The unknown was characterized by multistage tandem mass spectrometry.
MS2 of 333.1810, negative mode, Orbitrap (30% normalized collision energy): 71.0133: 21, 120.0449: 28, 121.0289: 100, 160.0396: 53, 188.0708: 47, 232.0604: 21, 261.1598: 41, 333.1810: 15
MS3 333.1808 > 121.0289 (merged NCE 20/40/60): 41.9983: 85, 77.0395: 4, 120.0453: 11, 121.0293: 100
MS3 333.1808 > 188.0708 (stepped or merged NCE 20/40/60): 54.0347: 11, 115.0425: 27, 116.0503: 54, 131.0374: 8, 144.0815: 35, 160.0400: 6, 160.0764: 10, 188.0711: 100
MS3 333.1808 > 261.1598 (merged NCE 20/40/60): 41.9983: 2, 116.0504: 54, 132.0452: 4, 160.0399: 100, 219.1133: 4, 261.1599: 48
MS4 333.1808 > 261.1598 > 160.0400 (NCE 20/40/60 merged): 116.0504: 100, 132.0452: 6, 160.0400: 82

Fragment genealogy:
C18H25N2O4- -(C7H15NO2)-> C11H10NO2-
C18H25N2O4- -(C3H4O2)-> C15H21N2O2- -(C6H15N)-> C9H6NO2-
Adduct	[M-H]-
Formula	C18H26N2O4
Class	Amino acids, peptides, and analogues
Smiles	CCCN(CCC)C(=O)C(CCC(=O)O)NC(=O)c1ccccc1
Name	proglumide
